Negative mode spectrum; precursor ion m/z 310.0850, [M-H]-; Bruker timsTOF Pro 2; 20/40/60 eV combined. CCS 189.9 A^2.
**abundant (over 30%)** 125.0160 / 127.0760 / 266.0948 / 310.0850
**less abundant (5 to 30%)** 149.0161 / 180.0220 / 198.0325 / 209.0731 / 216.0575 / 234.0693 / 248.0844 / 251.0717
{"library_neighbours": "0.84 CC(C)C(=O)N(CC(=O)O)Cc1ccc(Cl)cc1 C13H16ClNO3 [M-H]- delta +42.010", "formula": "C15H18ClNO4", "fragments": "266.0948 C14H17ClNO2-; 248.0844 C14H15ClNO-; 234.0693 C13H13ClNO-; 216.0575 C13H11ClN-; 198.0325 C9H9ClNO2-; 180.0220 C9H7ClNO-; 127.0760 C7H11O2-; 125.0160 C7H6Cl-", "neutral_losses": "CO2 (carbon dioxide) to 266.0948", "rdbe": "7", "smiles": "COC1CC(C(=O)N(CC(=O)O)Cc2ccc(Cl)cc2)C1"}
